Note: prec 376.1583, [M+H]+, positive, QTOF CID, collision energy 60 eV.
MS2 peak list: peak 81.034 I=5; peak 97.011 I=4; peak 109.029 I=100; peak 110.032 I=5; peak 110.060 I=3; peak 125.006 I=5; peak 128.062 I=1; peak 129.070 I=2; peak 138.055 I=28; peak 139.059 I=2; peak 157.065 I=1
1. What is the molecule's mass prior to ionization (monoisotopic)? 375.1504
2. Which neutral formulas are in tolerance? C14H24F3NO7 (+1.4 ppm), C20H25NO4S (+1.6 ppm), C15H23F2N5O2S (-8.1 ppm), C13H26FNO10 (-8.1 ppm), C10H20F3N7O5 (+8.6 ppm); 83 CHNOPSFCl formulas within 10 ppm
3. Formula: C20H25NO4S
4. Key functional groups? amide; sulfone; benzene ring; furan
5. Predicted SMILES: CC1CCC(N(C)C(=O)c2occc2CS(=O)(=O)c2ccccc2)CC1
